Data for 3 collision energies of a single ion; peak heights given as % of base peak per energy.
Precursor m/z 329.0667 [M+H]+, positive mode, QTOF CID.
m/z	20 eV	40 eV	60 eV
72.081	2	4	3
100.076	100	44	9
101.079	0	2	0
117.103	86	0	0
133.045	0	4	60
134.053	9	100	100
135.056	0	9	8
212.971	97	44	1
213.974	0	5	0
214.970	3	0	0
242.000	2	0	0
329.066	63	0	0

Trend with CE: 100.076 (C5H10NO+) dominant early, 134.053 (C9H7F+) dominant late.
Q: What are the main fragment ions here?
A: 212.971 C9H7BrF+; 134.053 C9H7F+; 133.045 C9H6F+; 117.103 C5H13N2O+; 100.076 C5H10NO+
Q: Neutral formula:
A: C14H18BrFN2O
Q: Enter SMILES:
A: c1(F)cc(Br)cc2c1CCC2NCC(C)(C)C(N)=O
